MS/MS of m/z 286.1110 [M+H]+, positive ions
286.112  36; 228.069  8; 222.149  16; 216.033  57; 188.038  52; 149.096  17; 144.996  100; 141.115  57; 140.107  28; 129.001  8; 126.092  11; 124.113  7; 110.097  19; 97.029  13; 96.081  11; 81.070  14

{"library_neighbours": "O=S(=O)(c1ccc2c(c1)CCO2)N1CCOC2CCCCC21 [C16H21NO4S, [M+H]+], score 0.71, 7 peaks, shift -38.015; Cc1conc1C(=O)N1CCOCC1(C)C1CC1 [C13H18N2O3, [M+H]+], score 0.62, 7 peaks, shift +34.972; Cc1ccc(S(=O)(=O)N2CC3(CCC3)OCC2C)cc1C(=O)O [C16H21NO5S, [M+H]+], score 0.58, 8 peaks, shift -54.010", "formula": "C13H19NO4S", "fragments": "216.033 C8H10NO4S+; 188.038 C7H10NO3S+; 144.996 C5H5O3S+; 141.115 C8H15NO+; 140.107 C8H14NO+; 110.097 C7H12N+; 96.081 C6H10N+; 81.070 C6H9+", "groups": "sulfonamide; morpholine; furan", "smiles": "Cc1ccc(S(=O)(=O)N2CCOCC2(C)C2CC2)o1", "instrument": "Bruker timsTOF Pro 2", "collision_energy": "20 eV", "ccs": "156.8"}
